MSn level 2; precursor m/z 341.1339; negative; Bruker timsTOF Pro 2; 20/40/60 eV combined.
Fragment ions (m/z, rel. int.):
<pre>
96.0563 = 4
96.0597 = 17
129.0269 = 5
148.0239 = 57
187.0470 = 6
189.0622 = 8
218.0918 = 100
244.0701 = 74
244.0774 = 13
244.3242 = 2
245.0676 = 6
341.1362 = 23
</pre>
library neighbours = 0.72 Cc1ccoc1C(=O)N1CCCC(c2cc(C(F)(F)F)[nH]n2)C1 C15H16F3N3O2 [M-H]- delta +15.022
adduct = [M-H]-
candidate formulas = C14H17F3N6O (-1.2 ppm), C24H19FO (-2.4 ppm), C12H25ClFN4O2P (+7.0 ppm), C24H22S (-8.9 ppm), C14H27ClO7 (-9.8 ppm); 65 CHNOPSFCl formulas within 10 ppm
formula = C14H17F3N6O
name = 3-(1-methyl-1H-pyrazol-4-yl)-1-{[2-(trifluoromethyl)-5H,6H,7H,8H-imidazo[1,2-a]pyridin-6-yl]methyl}urea
smiles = Cn1cc(NC(=O)NCC2CCc3nc(C(F)(F)F)cn3C2)cn1
